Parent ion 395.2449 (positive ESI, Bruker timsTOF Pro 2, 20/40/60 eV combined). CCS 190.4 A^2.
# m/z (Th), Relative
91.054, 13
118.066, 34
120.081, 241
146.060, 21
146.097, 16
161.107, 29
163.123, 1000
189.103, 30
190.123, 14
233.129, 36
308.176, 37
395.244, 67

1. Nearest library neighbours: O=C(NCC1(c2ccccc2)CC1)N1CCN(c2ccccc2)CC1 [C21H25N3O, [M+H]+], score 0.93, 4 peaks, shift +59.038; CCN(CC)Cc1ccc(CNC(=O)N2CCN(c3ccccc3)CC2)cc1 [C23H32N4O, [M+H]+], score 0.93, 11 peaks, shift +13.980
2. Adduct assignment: [M+H]+
3. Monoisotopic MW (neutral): 394.2369
4. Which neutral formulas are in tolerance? C17H36Cl2N6 (-0.6 ppm), C23H30N4O2 (+1.9 ppm), C20H34ClF3N2 (+3.5 ppm); 45 CHNOPSFCl formulas within 10 ppm
5. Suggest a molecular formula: C23H30N4O2
6. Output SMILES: O=C(NCc1ccc(CN2CCOCC2)cc1)N1CCN(c2ccccc2)CC1
